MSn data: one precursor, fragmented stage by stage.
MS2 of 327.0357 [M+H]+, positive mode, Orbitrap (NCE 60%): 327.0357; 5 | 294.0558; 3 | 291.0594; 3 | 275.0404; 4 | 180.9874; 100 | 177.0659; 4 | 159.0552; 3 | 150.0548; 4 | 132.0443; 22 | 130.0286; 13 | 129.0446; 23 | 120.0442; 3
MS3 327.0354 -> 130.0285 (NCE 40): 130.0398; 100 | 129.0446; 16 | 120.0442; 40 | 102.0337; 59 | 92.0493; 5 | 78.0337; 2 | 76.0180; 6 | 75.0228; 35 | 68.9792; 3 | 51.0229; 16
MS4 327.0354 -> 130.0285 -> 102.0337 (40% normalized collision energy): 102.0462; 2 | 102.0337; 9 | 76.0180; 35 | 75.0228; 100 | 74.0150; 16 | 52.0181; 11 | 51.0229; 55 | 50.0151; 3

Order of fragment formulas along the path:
C17H12ClN2OS+ -(C9H8ClNS)-> C8H4NO+ -(CO)-> C7H4N+
1. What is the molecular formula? C17H11ClN2OS
2. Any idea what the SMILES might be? O=c1nc(Cc2csc3ccc(Cl)cc23)[nH]c2ccccc12
